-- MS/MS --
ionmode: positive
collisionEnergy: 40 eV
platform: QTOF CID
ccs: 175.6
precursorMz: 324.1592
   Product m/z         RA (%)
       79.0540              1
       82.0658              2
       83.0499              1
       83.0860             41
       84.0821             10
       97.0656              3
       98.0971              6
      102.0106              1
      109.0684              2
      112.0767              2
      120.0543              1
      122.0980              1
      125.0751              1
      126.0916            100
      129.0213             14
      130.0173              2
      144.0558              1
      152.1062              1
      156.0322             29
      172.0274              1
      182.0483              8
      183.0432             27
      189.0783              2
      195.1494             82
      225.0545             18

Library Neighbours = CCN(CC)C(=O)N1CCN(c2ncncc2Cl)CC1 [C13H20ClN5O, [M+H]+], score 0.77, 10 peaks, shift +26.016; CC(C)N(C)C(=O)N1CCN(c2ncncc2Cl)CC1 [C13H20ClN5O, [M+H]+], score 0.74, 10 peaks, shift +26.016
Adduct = [M+H]+
Formula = C15H22ClN5O
Name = 5-chloro-4-[4-(4-methylpiperidine-1-carbonyl)piperazin-1-yl]pyrimidine
Smiles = CC1CCN(C(=O)N2CCN(c3ncncc3Cl)CC2)CC1
